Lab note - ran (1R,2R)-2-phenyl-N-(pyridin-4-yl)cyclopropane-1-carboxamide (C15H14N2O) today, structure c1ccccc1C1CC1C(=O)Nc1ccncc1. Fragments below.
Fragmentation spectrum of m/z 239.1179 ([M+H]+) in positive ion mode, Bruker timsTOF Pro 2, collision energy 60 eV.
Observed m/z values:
95.061 100
115.055 85
127.055 85
91.055 66
77.040 20
126.047 18
78.035 16
117.071 11
101.039 10
144.058 4
89.040 3
75.024 3
96.046 2
